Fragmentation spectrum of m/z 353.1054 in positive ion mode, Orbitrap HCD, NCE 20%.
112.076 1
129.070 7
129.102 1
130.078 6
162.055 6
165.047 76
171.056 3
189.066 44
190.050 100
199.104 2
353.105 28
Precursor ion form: [M+H]+
Give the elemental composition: C20H17ClN2O2
Major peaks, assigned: 189.066 C10H9N2O2+, 165.047 C10H10Cl+, 129.070 C10H9+
Any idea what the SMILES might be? O=C(NC1CC(c2cccc(Cl)c2)C1)c1cc2ccccc2c(=O)[nH]1
